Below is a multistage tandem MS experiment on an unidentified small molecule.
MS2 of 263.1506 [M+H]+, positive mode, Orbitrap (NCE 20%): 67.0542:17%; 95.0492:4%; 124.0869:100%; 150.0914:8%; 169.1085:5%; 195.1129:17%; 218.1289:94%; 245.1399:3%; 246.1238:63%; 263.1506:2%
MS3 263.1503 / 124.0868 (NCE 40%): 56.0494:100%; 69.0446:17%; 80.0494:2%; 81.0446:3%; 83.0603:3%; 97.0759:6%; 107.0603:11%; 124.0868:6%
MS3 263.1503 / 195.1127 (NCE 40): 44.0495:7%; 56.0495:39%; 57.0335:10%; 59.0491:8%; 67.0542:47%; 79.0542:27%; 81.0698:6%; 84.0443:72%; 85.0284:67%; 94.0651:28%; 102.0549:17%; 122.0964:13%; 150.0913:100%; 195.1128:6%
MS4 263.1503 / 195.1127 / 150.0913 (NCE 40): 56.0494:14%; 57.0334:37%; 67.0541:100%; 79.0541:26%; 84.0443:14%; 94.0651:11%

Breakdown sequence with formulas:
C13H19N4O2+, minus C7H9NO2 gives C6H10N3+
C13H19N4O2+, minus C3H4N2 gives C10H15N2O2+, minus CH3NO gives C9H12NO+
1. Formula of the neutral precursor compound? C13H18N4O2
2. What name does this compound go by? 2-[(cyclopent-3-en-1-yl)formamido]-2-methyl-3-(1H-pyrazol-1-yl)propanamide
3. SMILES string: C(n1cccn1)C(C)(NC(=O)C1CC=CC1)C(N)=O
